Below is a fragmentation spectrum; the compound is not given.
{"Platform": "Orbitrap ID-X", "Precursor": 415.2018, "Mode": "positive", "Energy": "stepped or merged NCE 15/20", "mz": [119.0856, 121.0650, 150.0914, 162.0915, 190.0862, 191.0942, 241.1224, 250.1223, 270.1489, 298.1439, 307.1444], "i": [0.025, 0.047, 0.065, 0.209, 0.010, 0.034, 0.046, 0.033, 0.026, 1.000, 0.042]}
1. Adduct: [M+H]+
2. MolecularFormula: C26H26N2O3
3. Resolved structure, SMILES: COc1ccc(C(CNC(=O)COc2ccccc2C)c2c[nH]c3ccccc23)cc1
4. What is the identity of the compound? N-[2-(1H-indol-3-yl)-2-(4-methoxyphenyl)ethyl]-2-(2-methylphenoxy)acetamide
